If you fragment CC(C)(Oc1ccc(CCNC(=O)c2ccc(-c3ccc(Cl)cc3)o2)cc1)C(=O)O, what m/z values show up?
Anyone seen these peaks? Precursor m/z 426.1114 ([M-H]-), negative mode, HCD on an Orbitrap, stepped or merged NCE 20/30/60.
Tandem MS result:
{340.0728, 100%}; {41.9979, 43%} CNO-; {85.0287, 34%}; {162.0548, 19%}; {220.0154, 5%}; {177.0099, 5%}; {426.1105, 2%} C23H21ClNO5-
